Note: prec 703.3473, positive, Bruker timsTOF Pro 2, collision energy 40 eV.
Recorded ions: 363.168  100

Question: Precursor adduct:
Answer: [2M+Na]+
Question: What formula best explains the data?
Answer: C20H24N2O3
Question: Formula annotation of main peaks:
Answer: 363.168 C20H24N2NaO3+
